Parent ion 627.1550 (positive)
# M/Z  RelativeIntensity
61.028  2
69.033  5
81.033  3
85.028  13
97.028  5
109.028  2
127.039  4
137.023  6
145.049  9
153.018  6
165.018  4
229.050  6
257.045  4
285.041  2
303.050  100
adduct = [M+H]+
candidate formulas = C27H30O17 (-0.9 ppm), C25H21ClF6N10O (-2.4 ppm), C32H35Cl2F3OS2 (+3.0 ppm), C18H30Cl2F6N6O7 (+3.2 ppm), C19H40Cl2F3N4O5PS2 (-4.7 ppm); 568 CHNOPSFCl formulas within 5 ppm
formula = C27H30O17
fragments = 303.050 C15H11O7+; 145.049 C6H9O4+; 85.028 C4H5O2+
diagnostic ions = 153.018 = flavonoid A-ring RDA ion (1,3A+)
class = Flavonoid glycosides
smiles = O=c1c(OC2OC(CO)C(O)C(O)C2OC2OC(CO)C(O)C(O)C2O)c(-c2ccc(O)c(O)c2)oc2cc(O)cc(O)c12
name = Baimaside
reported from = Equisetum arvense, Warburgia stuhlmannii, Thevetia peruviana, Ranunculus peltatus, among others
instrument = Orbitrap ID-X
collision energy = merged NCE 15/20/60
